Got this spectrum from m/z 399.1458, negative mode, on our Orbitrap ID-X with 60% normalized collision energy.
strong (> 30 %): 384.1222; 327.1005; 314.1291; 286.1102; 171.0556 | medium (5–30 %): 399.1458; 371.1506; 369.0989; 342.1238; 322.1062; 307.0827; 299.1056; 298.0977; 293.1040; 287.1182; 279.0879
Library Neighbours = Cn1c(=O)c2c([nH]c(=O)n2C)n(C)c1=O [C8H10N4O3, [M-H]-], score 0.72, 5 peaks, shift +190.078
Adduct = [M-H]-
Candidate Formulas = C16H30Cl2N2O5 (-0.3 ppm), C23H20N4O3 (-1.2 ppm), C18H29ClF3O2P (-3.8 ppm), C14H29ClN4O5S (-4.1 ppm); 67 CHNOPSFCl formulas within 5 ppm
Formula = C23H20N4O3
Fragments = 384.1222 C22H16N4O3-, 314.1291 C20H16N3O-, 307.0827 C16H11N4O3-
Neutral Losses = CH3 (a methyl radical) to 384.1222
Smiles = CN1C(=O)C(c2c(-c3ccccc3)[nH]c3c2c(=O)n(C)c(=O)n3C)c2ccccc21
